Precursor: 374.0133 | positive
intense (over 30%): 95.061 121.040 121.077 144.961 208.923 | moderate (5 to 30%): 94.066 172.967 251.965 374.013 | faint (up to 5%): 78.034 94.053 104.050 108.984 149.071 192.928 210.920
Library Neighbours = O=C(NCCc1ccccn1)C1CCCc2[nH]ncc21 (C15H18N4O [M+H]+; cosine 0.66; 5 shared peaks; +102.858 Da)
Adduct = [M+H]+
Formula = C14H13Cl2N3O3S
Smiles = C(=O)(Nc1cccnc1)C(C)NS(=O)(=O)c1ccc(Cl)c(Cl)c1
Name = 2-(3,4-dichlorobenzenesulfonamido)-N-(pyridin-3-yl)propanamide
Instrument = Bruker timsTOF Pro 2
Collision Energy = 40 eV
Ccs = 188.6
